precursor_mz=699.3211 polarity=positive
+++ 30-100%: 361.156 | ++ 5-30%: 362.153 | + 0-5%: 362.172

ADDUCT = [2M+Na]+
NEUTRAL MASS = 338.1664
FORMULA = C17H26N2O3S
INSTRUMENT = Bruker timsTOF Pro 2
COLLISION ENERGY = stepped 20/40/60 eV
CCS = 261.2
